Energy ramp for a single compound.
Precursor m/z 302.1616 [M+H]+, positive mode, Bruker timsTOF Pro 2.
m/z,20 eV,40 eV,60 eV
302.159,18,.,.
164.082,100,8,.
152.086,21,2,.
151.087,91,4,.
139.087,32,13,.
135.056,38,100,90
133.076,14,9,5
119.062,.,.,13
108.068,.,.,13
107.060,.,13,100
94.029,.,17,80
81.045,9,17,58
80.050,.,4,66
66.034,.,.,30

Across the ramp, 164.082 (C8H10N3O+) is the base peak at the low end and 107.060 (C6H7N2+) at the high end.
formula: C15H19N5O2
smiles: Cc1ncc(C(=O)NCC2CCOC2c2cn[nH]c2)c(C)n1
